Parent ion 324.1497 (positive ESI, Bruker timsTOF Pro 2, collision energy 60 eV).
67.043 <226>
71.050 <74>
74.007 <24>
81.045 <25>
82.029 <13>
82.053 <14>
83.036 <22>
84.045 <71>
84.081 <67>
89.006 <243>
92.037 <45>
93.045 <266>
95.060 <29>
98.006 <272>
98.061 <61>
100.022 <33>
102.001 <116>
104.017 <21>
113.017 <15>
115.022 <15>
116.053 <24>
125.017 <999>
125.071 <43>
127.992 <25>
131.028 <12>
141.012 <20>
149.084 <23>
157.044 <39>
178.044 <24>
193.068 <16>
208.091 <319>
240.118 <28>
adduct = [M+H]+
candidate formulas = C14H21N5O2S (+2.6 ppm), C11H19F2N5O4 (+5.9 ppm), C13H25NO6S (+6.7 ppm), C16H22ClN3O2 (+7.3 ppm), C9H19F2N9S (-8.7 ppm); 37 CHNOPSFCl formulas within 10 ppm
formula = C14H21N5O2S
fragments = 208.091 C10H14N3S+, 125.017 C5H5N2S+, 98.061 C5H8NO+, 93.045 C5H5N2+, 84.081 C5H10N+, 84.045 C4H6NO+, 71.050 C4H7O+, 67.043 C4H5N+
rdbe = 7
smiles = COC1CC(c2nnc(C)o2)N(c2nc(C(C)(C)C)ns2)C1
